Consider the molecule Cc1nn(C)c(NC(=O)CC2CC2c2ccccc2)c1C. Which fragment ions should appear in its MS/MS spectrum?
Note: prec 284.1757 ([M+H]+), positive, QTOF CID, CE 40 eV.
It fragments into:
126.103 <100> (C6H12N3+), 152.082 <79> (C7H10N3O+), 111.079 <15>, 91.055 <15> (C7H7+), 131.086 <13> (C10H11+), 109.076 <9> (C6H9N2+), 83.062 <6>, 95.061 <6> (C5H7N2+), 110.074 <4>, 124.087 <4> (C6H10N3+), 116.062 <3> (C9H8+), 129.070 <3> (C10H9+), 82.066 <3> (C5H8N+), 117.069 <2> (C9H9+)
